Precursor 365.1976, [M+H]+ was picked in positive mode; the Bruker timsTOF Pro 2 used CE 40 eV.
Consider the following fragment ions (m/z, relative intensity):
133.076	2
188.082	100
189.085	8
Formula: C21H24N4O2
Smiles: Cc1cc(C)n2nc(C)c(C(=O)NCCOc3ccc4c(c3)CCC4)c2n1
